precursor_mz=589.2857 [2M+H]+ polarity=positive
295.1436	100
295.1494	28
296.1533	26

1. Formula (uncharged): C15H19FN2O3
2. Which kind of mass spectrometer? Bruker timsTOF Pro 2
3. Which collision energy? 20 eV
